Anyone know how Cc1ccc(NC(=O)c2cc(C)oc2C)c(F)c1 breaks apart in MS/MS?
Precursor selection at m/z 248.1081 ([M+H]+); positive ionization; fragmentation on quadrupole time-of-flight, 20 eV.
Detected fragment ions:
over 30%: [97.065 [C6H9O+], 123.045 [C7H7O2+], 248.109 [C14H15FNO2+]]
5 to 30%: [152.051 [C8H7FNO+]]
CCS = 155.1
